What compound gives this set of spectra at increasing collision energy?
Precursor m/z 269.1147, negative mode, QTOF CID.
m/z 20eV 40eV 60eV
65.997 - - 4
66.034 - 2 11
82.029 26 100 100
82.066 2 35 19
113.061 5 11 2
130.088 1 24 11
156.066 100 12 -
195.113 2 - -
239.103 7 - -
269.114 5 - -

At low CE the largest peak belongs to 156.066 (C7H10NO3-); by high CE, 82.029 (C4H4NO-) is largest.
- Precursor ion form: [M-H]-
- Assigned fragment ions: 156.066 C7H10NO3-, 130.088 C6H12NO2-, 113.061 C6H9O2-, 82.066 C5H8N-, 82.029 C4H4NO-, 66.034 C4H4N-
- Chemical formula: C12H18N2O5
- Best-matching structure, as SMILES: Cc1onc(CO)c1C(=O)NC(CC(C)C)C(=O)O
